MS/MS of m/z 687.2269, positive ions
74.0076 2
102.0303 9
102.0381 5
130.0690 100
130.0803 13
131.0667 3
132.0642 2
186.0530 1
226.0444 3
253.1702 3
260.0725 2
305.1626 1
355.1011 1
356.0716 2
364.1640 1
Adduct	[2M+Na]+
Formula	C17H20N2O3S
Fragments	130.0690 C6H12NS+, 102.0381 C4H8NS+
Rdbe	9
Smiles	C(CN1CCSCC1)OC(=O)c1nc(C)oc1-c1ccccc1
Instrument	Bruker timsTOF Pro 2
Collision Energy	60 eV
Ccs	257.1
